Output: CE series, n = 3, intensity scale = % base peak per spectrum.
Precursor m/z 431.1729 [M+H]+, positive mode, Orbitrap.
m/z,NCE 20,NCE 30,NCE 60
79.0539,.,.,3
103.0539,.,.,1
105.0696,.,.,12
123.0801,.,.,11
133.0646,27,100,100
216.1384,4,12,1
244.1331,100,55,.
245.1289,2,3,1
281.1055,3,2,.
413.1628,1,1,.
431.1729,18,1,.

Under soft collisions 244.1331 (C15H18NO2+) leads; under hard collisions 133.0646 (C9H9O+) leads.
Top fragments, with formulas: 244.1331 C15H18NO2+; 216.1384 C14H18NO+; 133.0646 C9H9O+; 105.0696 C8H9+
Elemental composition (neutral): C23H27ClN2O4
Connectivity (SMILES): COc1cc(OC)c(NC(=O)C2CCCN(C(=O)c3cc(C)cc(C)c3)C2)cc1Cl
